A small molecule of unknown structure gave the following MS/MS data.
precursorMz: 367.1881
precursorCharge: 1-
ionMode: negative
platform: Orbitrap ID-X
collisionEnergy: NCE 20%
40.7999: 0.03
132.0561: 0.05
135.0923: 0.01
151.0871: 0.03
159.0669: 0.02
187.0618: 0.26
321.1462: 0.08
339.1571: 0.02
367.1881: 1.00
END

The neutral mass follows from [M-H]- as 367.1881 + 1.0073 = 368.1954 Da.
Neutral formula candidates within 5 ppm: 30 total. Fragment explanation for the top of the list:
C14H25ClN10 +0.4 ppm, 91%
C19H32N2OS2 -0.6 ppm, 80%
C19H24N6O2 -1.9 ppm, 95%
C16H25FN6O3 -5.0 ppm, 95%
Tie-break: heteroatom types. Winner C19H24N6O2 (-1.9 ppm, RDBE 11); runner-up C16H25FN6O3 needs more element kinds.
Can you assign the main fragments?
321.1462 C17H17N6O-, loss of C2H6O
187.0618 C9H7N4O-, loss of C10H16N2O
132.0561 C7H6N3-, loss of C12H17N3O2
Possible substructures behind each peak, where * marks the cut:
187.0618 *C(=O)NCc1nnc2ccc(C)cn12
132.0561 *c1nnc2ccc(C)cn12
Match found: C19H24N6O2 / CCn1nc2c(c1C(=O)NCc1nnc3ccc(C)cn13)CC(C)OC2C
